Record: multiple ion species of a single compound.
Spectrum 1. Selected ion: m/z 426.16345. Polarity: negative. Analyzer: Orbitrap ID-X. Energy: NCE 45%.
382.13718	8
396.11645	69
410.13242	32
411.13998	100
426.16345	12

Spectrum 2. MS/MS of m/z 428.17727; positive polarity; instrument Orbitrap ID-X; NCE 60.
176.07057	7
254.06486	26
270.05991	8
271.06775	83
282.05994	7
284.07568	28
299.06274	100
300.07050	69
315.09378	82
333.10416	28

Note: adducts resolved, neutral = 427.1707 from 426.16345 as [M-H]-, 427.1700 from 428.17727 as [M+H]+.
{"formula": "C23H23F2N3O3", "fragments": "from the [M-H]- precursor, 411.13998 C22H19F2N3O3-, 410.13242 C22H18F2N3O3-, 396.11645 C21H16F2N3O3-, 382.13718 C21H18F2N3O2-", "name": "N-(3,4-DIFLUOROPHENYL)-6,7-DIMETHOXY-2-(PIPERIDINE-1-CARBONYL)QUINOLIN-4-AMINE", "smiles": "COc1cc2nc(C(=O)N3CCCCC3)cc(Nc3ccc(F)c(F)c3)c2cc1OC"}
